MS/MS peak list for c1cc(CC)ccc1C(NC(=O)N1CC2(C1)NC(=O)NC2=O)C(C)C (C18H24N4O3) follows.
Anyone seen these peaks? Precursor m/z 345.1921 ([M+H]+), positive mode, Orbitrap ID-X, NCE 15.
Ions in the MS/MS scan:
119.0854   5 C9H11+, 142.0610   32 C5H8N3O2+,
161.1324   100 C12H17+, 185.0671   7 C6H9N4O3+,
239.1143   3 C10H15N4O3+, 345.1921   7 C18H25N4O3+
